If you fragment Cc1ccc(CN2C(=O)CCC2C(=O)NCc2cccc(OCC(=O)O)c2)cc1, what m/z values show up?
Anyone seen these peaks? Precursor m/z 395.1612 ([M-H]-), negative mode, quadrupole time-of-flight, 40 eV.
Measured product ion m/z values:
120.045 (5, C7H6NO-), 148.040 (8, C8H6NO2-), 174.092 (3, C11H12NO-), 176.072 (10, C10H10NO2-), 190.087 (2, C11H12NO2-), 216.103 (2, C13H14NO2-), 218.082 (4, C12H12NO3-), 231.114 (12, C13H15N2O2-), 233.094 (86, C12H13N2O3-), 294.150 (3, C19H20NO2-), 309.162 (5, C19H21N2O2-), 319.146 (2, C20H19N2O2-), 337.157 (100, C20H21N2O3-)
